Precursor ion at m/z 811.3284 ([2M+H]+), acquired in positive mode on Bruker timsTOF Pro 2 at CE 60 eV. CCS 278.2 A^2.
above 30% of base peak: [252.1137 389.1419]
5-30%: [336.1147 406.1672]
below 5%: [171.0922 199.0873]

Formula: C22H20FN5O2
Precursor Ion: C44H41F2N10O4+
Fragments: 406.1672 C22H21FN5O2+, 336.1147 C19H15FN3O2+, 252.1137 C15H14N3O+
Rdbe: 15
Smiles: Cc1ccc(-c2nn(CCC#N)cc2C(=O)Nc2ccc(F)c(C(N)=O)c2)cc1C
